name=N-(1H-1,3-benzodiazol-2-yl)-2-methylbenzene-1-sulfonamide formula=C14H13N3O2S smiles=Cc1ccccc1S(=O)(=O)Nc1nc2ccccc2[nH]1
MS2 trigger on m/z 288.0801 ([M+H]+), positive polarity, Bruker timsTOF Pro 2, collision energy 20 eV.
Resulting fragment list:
TALL (> 30 %)	133.064; 288.081
MEDIUM (5–30 %)	155.017; 91.055
Collision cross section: 160.4
